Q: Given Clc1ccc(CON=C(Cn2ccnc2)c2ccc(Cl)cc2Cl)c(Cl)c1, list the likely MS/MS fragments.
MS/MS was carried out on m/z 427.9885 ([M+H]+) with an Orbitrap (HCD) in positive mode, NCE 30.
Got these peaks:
**Minor (below 5%)** 427.9883
**Intermediate (5-30%)** 81.0445 158.9760 234.0425 269.0114
**Dominant (above 30% of base peak)** 82.0523
